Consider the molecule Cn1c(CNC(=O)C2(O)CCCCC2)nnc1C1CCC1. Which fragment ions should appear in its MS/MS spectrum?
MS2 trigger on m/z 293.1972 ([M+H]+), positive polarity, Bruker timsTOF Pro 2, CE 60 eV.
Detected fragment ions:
68.0495(198) <C4H6N+>;77.0383(56);79.0543(176) <C6H7+>;81.0699(337) <C6H9+>;99.0806(26) <C6H11O+>;109.0655(43) <C7H9O+>;110.0716(573) <C5H8N3+>;122.0716(1000) <C6H8N3+>;138.1030(80) <C7H12N3+>;139.0986(81) <C6H11N4+>;150.1026(96) <C8H12N3+>;165.0778(119) <C7H9N4O+>
